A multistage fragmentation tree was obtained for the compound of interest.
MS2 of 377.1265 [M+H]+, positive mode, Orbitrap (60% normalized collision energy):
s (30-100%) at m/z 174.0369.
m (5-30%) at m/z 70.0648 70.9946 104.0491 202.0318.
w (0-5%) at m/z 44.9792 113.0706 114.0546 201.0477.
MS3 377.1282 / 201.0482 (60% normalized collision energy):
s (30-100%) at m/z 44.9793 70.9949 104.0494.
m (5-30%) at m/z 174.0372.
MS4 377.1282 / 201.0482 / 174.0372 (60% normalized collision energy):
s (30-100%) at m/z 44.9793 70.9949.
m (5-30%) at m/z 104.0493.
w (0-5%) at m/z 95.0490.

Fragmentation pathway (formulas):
C17H21N4O4S+, minus C6H12N2O4 gives C11H9N2S+, minus CHN gives C10H8NS+
formula: C17H20N4O4S
smiles: NC(=O)NCCCC(NC(=O)Cc1csc(-c2ccccc2)n1)C(=O)O
